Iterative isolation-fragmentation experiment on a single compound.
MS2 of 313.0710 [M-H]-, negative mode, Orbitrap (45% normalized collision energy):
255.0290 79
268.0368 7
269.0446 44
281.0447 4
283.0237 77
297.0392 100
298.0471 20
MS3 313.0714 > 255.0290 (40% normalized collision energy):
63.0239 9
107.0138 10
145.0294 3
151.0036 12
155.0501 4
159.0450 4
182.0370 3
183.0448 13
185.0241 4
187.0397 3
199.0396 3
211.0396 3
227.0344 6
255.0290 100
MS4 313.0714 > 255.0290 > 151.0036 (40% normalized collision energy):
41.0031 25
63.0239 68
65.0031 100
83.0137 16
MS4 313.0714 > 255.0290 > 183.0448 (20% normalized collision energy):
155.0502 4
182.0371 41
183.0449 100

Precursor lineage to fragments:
C17H13O6- -(C3H6O)-> C14H7O5-
formula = C17H14O6
name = 4'-METHYLCHRYSOERIOL
smiles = COc1ccc(-c2cc(=O)c3c(O)cc(O)cc3o2)cc1OC
